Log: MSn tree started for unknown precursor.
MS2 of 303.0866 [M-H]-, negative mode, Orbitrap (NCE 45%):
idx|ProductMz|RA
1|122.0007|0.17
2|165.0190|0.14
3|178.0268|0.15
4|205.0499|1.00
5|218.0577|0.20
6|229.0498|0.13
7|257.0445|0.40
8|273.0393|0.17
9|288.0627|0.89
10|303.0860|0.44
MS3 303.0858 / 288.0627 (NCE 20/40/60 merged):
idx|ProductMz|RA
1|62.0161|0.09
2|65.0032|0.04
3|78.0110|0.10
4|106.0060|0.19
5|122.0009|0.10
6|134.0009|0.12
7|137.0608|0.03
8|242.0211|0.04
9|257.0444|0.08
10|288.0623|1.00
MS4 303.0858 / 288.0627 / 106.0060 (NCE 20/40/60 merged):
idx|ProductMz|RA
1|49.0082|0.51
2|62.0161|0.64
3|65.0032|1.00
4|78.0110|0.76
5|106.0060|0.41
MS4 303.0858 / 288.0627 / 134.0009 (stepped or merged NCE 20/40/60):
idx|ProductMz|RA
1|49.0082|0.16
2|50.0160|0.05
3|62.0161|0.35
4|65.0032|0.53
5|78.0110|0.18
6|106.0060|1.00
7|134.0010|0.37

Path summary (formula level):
C16H15O6-, minus CH3 gives C15H12O6-, minus C9H10O4 gives C6H2O2-
C16H15O6-, minus CH3 gives C15H12O6-, minus C8H10O3 gives C7H2O3-
Formula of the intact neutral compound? C16H16O6
Proposed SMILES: COC1=CC(=O)CC(C)C12Oc1cc(OC)cc(O)c1C2=O
